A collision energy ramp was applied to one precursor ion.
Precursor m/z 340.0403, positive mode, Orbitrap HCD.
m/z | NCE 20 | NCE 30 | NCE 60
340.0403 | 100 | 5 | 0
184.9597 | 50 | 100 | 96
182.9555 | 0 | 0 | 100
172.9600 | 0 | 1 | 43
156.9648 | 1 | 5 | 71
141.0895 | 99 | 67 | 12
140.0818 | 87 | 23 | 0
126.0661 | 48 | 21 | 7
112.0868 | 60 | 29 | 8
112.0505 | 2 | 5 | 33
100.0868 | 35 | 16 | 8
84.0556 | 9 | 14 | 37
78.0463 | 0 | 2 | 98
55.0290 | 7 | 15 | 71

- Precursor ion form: [M+H]+
- What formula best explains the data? C12H14BrN5O2
- Structure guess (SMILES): CCCn1nnnc1NC(=O)COc1ccc(Br)cc1
- Which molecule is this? 2-(4-bromophenoxy)-N-(1-propyl-1H-tetraazol-5-yl)acetamide
